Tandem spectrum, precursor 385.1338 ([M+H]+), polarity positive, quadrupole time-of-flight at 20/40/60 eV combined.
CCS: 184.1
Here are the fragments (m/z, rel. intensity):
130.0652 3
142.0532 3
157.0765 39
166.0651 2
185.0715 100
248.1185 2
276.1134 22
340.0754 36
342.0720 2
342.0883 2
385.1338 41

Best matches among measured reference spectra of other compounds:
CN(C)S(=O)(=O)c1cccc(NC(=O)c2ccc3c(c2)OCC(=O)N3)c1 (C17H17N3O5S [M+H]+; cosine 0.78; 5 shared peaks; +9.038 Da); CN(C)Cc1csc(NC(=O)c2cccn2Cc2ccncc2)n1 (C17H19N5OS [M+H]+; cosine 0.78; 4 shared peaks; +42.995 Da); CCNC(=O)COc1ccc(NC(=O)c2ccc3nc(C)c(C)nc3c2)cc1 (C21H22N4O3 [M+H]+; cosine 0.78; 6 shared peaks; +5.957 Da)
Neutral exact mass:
384.1256
Formula:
C19H20N4O3S
What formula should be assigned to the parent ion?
C19H21N4O3S+
What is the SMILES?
Cc1nc2ccc(C(=O)Nc3ccc(S(=O)(=O)N(C)C)cc3)cc2nc1C
Name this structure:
N-[4-(dimethylsulfamoyl)phenyl]-2,3-dimethylquinoxaline-6-carboxamide
